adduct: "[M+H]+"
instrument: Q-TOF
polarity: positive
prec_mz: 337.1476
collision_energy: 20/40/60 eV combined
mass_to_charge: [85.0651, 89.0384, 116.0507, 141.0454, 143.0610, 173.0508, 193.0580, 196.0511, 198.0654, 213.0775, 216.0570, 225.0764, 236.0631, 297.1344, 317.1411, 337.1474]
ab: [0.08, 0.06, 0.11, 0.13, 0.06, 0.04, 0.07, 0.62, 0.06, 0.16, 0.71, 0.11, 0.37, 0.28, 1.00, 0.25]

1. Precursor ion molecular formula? C16H19F2N4O2+
2. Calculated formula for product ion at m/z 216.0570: C11H7FN3O+
3. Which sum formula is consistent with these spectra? C16H18F2N4O2
4. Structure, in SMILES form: CCOC1CN(C(=O)Nc2cnn(-c3ccccc3)c2C(F)F)C1
